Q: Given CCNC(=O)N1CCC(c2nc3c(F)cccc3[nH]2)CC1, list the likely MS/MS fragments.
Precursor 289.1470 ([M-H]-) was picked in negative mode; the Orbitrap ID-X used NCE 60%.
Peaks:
HIGH (above 30% of base peak)	218.1091 [C12H13FN3-]
MID (5-30%)	148.0436 [C8H5FN2-], 161.0514 [C9H6FN2-], 174.0593 [C10H7FN2-], 216.0935 [C12H11FN3-]
LOW (below 5%)	135.0358 [C7H4FN2-], 149.0515 [C8H6FN2-], 187.0670 [C11H8FN2-]
